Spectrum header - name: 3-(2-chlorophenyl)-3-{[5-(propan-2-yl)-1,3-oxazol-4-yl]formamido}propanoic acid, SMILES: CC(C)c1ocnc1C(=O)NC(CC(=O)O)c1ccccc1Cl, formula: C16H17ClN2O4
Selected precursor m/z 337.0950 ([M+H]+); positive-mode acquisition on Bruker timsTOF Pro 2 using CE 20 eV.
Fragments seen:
big peaks (> 30 %): 138.056 [C7H8NO2+], 141.011, 155.082 [C7H11N2O2+], 277.074 [C14H14ClN2O2+]
mid-size peaks (5–30 %): 183.021 [C9H8ClO2+], 319.084 [C16H16ClN2O3+]
